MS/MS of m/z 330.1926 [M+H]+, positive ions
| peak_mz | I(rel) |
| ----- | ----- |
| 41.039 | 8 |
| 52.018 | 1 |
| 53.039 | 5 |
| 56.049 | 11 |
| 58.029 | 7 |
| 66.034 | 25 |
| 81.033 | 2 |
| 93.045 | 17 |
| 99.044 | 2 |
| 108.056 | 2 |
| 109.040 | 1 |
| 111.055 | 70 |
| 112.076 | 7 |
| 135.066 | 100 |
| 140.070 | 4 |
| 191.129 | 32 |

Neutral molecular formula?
C17H23N5O2
Ion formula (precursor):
C17H24N5O2+
Top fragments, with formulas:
191.129 C10H15N4+, 135.066 C6H7N4+, 112.076 C6H10NO+, 93.045 C5H5N2+, 66.034 C4H4N+, 58.029 C2H4NO+, 56.049 C3H6N+, 41.039 C3H5+
Inferred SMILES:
CC(C)(C)Nc1ccc(-c2noc(C3(C(=O)NC)CCC3)n2)nc1
Instrument:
Orbitrap ID-X, MSn scans merged into one pseudo-MS2
Which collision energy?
NCE 20/30/40/60 merged
